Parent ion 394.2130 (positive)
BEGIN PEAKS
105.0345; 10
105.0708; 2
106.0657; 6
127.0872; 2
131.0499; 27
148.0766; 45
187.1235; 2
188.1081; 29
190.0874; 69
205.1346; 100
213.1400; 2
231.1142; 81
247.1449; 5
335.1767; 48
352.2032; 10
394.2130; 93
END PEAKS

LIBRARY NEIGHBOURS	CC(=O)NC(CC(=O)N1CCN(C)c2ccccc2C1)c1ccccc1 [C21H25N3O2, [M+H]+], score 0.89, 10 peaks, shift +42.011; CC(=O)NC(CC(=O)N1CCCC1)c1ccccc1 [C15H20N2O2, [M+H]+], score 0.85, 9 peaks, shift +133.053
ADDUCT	[M+H]+
NEUTRAL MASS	393.2052
FORMULA	C23H27N3O3
FRAGMENTS	231.1142 C13H15N2O2+; 205.1346 C12H17N2O+; 190.0874 C11H12NO2+
DIAGNOSTIC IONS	105.0345 = benzoyl
SMILES	CC(=O)NC(CC(=O)NC1CCN(C(=O)c2ccccc2)CC1)c1ccccc1
INSTRUMENT	Bruker timsTOF Pro 2
COLLISION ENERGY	20 eV
CCS	196.2
